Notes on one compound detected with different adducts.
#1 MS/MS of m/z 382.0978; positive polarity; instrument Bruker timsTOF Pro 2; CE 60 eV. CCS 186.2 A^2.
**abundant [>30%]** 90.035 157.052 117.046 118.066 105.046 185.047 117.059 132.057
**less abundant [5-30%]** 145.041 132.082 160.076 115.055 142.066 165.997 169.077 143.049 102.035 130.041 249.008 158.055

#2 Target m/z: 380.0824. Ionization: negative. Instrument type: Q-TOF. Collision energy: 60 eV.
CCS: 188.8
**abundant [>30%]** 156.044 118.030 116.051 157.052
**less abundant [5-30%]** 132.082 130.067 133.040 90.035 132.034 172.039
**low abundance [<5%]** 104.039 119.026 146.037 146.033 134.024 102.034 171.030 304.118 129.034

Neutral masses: 381.0905 from 382.0978 as [M+H]+, 381.0897 from 380.0824 as [M-H]-.
Formula: C18H15N5O3S
Fragments: from the [M+H]+ precursor, 185.047 C9H5N4O+; 157.052 C8H5N4+; 118.066 C8H8N+; 117.059 C8H7N+; 90.035 C6H4N+
Smiles: CC1Cc2ccccc2N1C(=O)c1nc2n(n1)-c1ccccc1S(=O)(=O)N2
